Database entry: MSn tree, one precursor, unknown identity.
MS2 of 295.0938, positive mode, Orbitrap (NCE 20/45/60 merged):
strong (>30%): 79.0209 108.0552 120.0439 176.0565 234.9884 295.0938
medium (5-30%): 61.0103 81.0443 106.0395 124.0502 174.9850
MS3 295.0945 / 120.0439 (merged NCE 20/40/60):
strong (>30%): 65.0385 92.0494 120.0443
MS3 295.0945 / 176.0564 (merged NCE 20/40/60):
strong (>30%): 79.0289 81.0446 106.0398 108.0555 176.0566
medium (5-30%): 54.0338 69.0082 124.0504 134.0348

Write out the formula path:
C14H11N6O2+, minus C7H5N5O gives C7H6NO+
C14H11N6O2+, minus C7H5NO gives C7H6N5O+
Question: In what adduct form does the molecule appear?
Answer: [M+H-H2O]+
Question: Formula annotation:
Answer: C14H12N6O3
Question: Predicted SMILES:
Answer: Nc1nc(=O)c2nc(CNc3ccc(C(=O)O)cc3)cnc2[nH]1
Question: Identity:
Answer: 4-[(2-amino-4-hydroxypteridin-6-yl)methylamino]benzoic acid
